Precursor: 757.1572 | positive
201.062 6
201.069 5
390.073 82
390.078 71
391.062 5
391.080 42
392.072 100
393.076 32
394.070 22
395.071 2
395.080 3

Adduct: [2M+Na]+
Neutral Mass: 367.0854
Formula: C17H19Cl2N3O2
Smiles: N(CCc1ccc(Cl)cc1Cl)C(=O)CCc1c(C)nc(C)[nH]c1=O
Instrument: Bruker timsTOF Pro 2
Collision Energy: 60 eV
Ccs: 257.8
